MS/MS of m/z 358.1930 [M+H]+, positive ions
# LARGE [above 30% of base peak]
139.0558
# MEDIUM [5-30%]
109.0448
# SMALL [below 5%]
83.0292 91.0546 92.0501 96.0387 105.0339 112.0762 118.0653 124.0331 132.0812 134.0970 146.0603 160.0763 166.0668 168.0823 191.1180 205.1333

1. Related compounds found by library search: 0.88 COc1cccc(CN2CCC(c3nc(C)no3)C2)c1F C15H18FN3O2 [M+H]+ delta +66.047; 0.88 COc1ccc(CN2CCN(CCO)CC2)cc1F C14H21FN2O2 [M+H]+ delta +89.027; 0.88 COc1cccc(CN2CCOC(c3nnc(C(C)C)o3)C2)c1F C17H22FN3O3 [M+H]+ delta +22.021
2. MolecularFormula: C20H24FN3O2
3. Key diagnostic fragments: 109.0448 = fluorobenzyl; 91.0546 = benzyl/tropylium
4. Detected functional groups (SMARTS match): lactam; methoxy; secondary amine; benzene ring; pyridine; aryl fluoride
5. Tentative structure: CCN1C(=O)CC(CNCc2cccc(OC)c2F)C1c1cccnc1
6. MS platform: Bruker timsTOF Pro 2
7. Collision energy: 40 eV
8. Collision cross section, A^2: 181.1
